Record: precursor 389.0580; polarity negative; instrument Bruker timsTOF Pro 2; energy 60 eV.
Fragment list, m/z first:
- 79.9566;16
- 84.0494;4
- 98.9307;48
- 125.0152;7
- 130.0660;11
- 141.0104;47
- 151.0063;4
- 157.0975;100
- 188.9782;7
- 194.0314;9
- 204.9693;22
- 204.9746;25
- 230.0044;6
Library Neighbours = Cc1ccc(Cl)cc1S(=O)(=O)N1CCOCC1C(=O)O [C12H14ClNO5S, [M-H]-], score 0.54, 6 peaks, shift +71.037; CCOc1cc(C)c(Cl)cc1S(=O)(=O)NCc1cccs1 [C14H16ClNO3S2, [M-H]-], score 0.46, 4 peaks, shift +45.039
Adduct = [M-H]-
Neutral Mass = 390.0652
Candidate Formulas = C15H19ClN2O6S (+0.1 ppm), C11H21Cl2F4N2O2P (-0.3 ppm), C14H16F5O5P (-0.7 ppm), C12H23ClN2O6S2 (-8.5 ppm); 216 CHNOPSFCl formulas within 10 ppm
Formula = C15H19ClN2O6S
Fragments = 230.0044 C9H9ClNO2S-; 204.9746 C7H6ClO3S-; 188.9782 C7H6ClO2S-; 157.0975 C7H13N2O2-; 141.0104 C7H6ClO-; 79.9566 O3S-
Rdbe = 7
Smiles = C(=O)(O)c1cc(C)c(Cl)c(S(=O)(=O)N2CCOC(CNC(C)=O)C2)c1
Name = 4-chloro-3-{[2-(acetamidomethyl)morpholin-4-yl]sulfonyl}-5-methylbenzoic acid
